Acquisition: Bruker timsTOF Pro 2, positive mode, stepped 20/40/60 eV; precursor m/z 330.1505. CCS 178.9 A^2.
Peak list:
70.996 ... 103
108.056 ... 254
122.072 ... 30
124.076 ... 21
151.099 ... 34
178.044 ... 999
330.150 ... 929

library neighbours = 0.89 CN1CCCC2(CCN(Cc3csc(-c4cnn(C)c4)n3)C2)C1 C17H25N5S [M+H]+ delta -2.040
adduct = [M+H]+
neutral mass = 329.1423
candidate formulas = C16H25Cl2N3 (+2.0 ppm), C15H19N7S (+2.9 ppm), C13H25ClFNO5 (+8.2 ppm), C13H29Cl2N3S (-8.2 ppm); 45 CHNOPSFCl formulas within 10 ppm
formula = C15H19N7S
fragments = 178.044 C8H8N3S+; 151.099 C7H11N4+; 122.072 C6H8N3+; 108.056 C5H6N3+
rdbe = 10
smiles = Cn1ccc(-c2nc(CN3CCC(c4ncn[nH]4)CC3)cs2)n1
name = 1-{[2-(1-methyl-1H-pyrazol-3-yl)-1,3-thiazol-4-yl]methyl}-4-(4H-1,2,4-triazol-3-yl)piperidine
